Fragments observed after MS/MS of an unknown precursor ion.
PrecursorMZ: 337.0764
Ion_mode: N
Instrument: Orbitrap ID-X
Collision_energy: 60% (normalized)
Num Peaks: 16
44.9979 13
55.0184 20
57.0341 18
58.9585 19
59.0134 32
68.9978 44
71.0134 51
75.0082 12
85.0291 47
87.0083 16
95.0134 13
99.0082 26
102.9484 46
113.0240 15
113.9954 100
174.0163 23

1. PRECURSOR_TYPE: [M-H]-
2. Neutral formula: C12H18O11
3. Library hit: ascorbyl glucoside
4. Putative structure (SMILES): C1(O)C(OC2=C(O)C(C(O)CO)OC2=O)OC(CO)C(O)C1O
